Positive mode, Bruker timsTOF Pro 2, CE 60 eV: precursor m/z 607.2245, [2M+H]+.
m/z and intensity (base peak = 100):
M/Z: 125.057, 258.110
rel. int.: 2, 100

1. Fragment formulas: 258.110 C13H15F3NO+
2. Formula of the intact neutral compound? C14H16F3NO3
3. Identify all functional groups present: carboxylic acid, amide, benzene ring, trifluoromethyl
4. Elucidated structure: CC(C)(CC(F)(F)F)C(=O)Nc1cccc(CC(=O)O)c1
